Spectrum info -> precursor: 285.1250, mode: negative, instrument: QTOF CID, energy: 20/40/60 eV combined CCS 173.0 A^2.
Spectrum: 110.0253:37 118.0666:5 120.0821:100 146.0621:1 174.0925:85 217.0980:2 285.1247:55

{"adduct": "[M-H]-", "formula": "C16H18N2O3", "smiles": "Cc1ccc(NC(=O)CCNC(=O)c2ccco2)cc1C"}
